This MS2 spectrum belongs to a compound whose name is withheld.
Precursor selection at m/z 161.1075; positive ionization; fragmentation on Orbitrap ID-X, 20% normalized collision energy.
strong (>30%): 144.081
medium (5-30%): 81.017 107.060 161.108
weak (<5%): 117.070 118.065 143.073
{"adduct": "[M+H]+", "neutral_mass": "160.1000", "neutral_losses": "H3N (ammonia) to 144.081", "formula": "C10H12N2", "np_class": "Alkaloids; Nicotinic acid alkaloids; Pyridine alkaloids", "groups": "secondary amine, pyridine", "smiles": "C1=CCC(c2cccnc2)NC1", "name": "Anatabine", "reported_from": "Nicotiana tabacum, Nicotiana alata, Nicotiana wigandioides, Nicotiana velutina and others"}
